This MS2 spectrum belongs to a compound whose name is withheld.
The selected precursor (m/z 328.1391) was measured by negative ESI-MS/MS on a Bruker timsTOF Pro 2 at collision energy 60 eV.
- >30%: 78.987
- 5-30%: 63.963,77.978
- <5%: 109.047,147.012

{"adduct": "[M-H]-", "precursor_ion": "C16H23FNO3S-", "formula": "C16H24FNO3S", "groups": "amide, sulfone, benzene ring, aryl fluoride", "name": "N-[1-(3-fluorophenyl)-2,2-dimethylpropyl]-2-(propane-2-sulfonyl)acetamide", "smiles": "C(C)(C)(C)C(NC(=O)CS(=O)(=O)C(C)C)c1cccc(F)c1"}
